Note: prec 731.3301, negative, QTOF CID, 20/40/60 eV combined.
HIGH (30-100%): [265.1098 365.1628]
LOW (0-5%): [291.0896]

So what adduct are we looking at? [2M-H]-
Mass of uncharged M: 366.1692
Empirical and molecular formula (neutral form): C20H22N4O3
What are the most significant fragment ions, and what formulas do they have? 365.1628 C20H21N4O3-, 291.0896 C16H11N4O2-, 265.1098 C15H13N4O-
Groups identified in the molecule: amide; carbamate; benzene ring; pyrazole
Resolved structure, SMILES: O=C(NCc1ccc(C(=O)Nc2cccc3cn[nH]c23)cc1)OC(C)(C)C
Common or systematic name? tert-butyl N-({4-[(1H-indazol-7-yl)carbamoyl]phenyl}methyl)carbamate
